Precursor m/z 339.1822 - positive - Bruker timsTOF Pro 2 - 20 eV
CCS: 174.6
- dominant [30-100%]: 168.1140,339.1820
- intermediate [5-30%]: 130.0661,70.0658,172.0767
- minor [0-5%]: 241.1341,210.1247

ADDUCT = [M+H]+
CANDIDATE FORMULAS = C19H22N4O2 (+1.9 ppm), C14H20F2N8 (-8.8 ppm), C17H21F3N4 (+9.1 ppm); 39 CHNOPSFCl formulas within 10 ppm
FORMULA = C19H22N4O2
FRAGMENTS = 241.1341 C15H17N2O+; 172.0767 C11H10NO+; 168.1140 C8H14N3O+; 130.0661 C9H8N+; 70.0658 C4H8N+
DIAGNOSTIC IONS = 130.0661 = indolylmethyl (quinolinium); 70.0658 = pyrrolinium (proline/pyrrolidine immonium)
SMILES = CCc1nc(C2CCCN2C(=O)CCc2c[nH]c3ccccc23)no1
NAME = 1-[2-(5-ethyl-1,2,4-oxadiazol-3-yl)pyrrolidin-1-yl]-3-(1H-indol-3-yl)propan-1-one
